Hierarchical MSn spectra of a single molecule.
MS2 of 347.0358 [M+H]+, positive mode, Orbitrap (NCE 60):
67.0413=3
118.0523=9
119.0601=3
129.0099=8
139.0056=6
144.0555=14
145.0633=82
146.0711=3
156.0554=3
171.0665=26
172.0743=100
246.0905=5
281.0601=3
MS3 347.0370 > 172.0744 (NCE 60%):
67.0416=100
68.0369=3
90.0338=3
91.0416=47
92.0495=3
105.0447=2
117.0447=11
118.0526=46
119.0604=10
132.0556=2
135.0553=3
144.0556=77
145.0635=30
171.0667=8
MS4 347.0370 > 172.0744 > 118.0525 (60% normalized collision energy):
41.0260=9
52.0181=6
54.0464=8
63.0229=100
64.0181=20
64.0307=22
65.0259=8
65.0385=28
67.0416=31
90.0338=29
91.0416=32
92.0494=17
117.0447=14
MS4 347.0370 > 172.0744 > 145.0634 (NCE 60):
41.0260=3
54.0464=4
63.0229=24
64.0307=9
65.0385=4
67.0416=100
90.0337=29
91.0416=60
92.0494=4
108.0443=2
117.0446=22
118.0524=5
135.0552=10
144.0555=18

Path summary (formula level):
C15H12ClN4O2S+ -(C6H4ClO2S)-> C9H8N4+ -(C2H2N2)-> C7H6N2+
C15H12ClN4O2S+ -(C6H4ClO2S)-> C9H8N4+ -(CHN)-> C8H7N3+
- Formula: C15H11ClN4O2S
- Top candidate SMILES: O=S(=O)(Nc1ccc(-c2cncnc2)cn1)c1cccc(Cl)c1
